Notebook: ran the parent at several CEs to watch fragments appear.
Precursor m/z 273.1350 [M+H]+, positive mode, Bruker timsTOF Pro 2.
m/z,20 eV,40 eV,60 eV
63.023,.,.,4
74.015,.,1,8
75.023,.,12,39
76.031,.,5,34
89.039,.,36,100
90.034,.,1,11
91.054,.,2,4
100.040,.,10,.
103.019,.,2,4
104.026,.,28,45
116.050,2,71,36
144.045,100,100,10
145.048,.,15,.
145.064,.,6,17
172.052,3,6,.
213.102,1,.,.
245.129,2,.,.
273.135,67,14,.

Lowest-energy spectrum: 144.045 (C9H6NO+) on top. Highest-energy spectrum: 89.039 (C7H5+) on top.
Fragment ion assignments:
145.064 C10H9O+; 144.045 C9H6NO+; 116.050 C8H6N+; 90.034 C6H4N+; 89.039 C7H5+; 76.031 C6H4+; 75.023 C6H3+
Anyone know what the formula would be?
C14H16N4O2
Structure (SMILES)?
COC1CCN(C(=O)c2ccc(-n3ccnn3)cc2)C1
